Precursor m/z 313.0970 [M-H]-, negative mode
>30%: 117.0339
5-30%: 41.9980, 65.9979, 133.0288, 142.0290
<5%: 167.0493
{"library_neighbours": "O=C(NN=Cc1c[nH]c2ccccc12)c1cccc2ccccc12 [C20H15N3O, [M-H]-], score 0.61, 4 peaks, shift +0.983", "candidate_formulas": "C14H25Cl2FS (+1.5 ppm), C17H18ClF3 (-2.0 ppm), C18H13F3N2 (+3.8 ppm), C20H14N2O2 (-4.0 ppm); 26 CHNOPSFCl formulas within 5 ppm", "formula": "C20H14N2O2", "fragments": "142.0290 C9H4NO-, 117.0339 C8H5O-, 41.9980 CNO-", "diagnostic_ions": "41.9980 = cyanate", "smiles": "O=C(NN=Cc1cccc2ccccc12)c1cc2ccccc2o1", "instrument": "Orbitrap ID-X", "collision_energy": "NCE 60%"}
